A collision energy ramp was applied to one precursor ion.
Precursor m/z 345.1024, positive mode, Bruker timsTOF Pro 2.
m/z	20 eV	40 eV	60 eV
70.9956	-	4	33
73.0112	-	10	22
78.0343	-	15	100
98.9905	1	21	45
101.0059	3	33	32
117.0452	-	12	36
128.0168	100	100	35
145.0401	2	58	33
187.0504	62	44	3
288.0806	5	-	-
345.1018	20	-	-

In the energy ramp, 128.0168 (C5H6NOS+) starts as the base peak and 78.0343 (C5H4N+) ends as it.
Adduct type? [M+H]+
Assigned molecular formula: C16H16N4O3S
Q: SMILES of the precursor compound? COc1nscc1CN(C)C(=O)c1c(-c2ccccn2)noc1C
Compound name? N-[(3-methoxy-1,2-thiazol-4-yl)methyl]-N,5-dimethyl-3-(pyridin-2-yl)-1,2-oxazole-4-carboxamide
